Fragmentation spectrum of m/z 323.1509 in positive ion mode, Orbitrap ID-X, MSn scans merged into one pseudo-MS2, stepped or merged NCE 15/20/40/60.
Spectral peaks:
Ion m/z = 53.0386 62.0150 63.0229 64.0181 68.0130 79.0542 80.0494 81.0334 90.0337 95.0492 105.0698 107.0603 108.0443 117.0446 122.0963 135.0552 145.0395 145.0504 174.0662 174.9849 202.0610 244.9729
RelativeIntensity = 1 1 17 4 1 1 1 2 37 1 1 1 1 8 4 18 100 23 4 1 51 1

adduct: [M+H]+
neutral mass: 322.1430
precursor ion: C18H19N4O2+
fragments: 202.0610 C10H8N3O2+; 174.0662 C9H8N3O+; 145.0395 C8H5N2O+; 122.0963 C8H12N+; 117.0446 C7H5N2+
formula: C18H18N4O2
rdbe: 12
groups: amide; benzene ring; pyrazole
smiles: Cc1cccc(C)c1NC(=O)CNC(=O)c1ccc2[nH]ncc2c1
